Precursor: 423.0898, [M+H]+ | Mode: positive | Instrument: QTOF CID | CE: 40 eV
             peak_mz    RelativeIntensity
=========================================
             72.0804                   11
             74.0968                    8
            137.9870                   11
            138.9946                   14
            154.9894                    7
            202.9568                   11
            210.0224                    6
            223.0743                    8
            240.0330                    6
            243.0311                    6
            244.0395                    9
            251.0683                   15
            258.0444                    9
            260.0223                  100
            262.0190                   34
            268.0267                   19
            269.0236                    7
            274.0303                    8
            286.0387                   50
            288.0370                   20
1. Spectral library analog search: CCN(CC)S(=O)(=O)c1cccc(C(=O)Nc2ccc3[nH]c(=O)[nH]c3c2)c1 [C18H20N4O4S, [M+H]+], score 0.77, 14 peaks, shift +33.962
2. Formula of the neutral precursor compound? C18H19ClN4O4S
3. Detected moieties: amide, sulfonamide, benzene ring, imidazole, aryl chloride
4. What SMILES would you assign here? CCN(CC)S(=O)(=O)c1cc(C(=O)Nc2ccc3[nH]c(=O)[nH]c3c2)ccc1Cl
